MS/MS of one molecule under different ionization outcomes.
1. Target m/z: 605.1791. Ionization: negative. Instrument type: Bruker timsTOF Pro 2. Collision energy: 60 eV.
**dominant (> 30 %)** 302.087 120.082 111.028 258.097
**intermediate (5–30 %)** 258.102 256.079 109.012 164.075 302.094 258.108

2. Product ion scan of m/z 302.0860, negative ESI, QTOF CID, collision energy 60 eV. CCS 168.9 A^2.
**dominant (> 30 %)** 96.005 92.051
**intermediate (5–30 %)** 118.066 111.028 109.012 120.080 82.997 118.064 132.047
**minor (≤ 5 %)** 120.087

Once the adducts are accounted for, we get 303.0932 from 605.1791 as [2M-H]-, 303.0933 from 302.0860 as [M-H]-.
Formula:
C16H17NO3S
Exercise: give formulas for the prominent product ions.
from the [M-H]- precursor, 118.066 C8H8N-; 111.028 C6H7S-; 109.012 C6H5S-; 96.005 C5H4S-; 92.051 C6H6N-
Predicted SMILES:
O=C(O)CCc1ccc(NC(=O)CCc2ccsc2)cc1
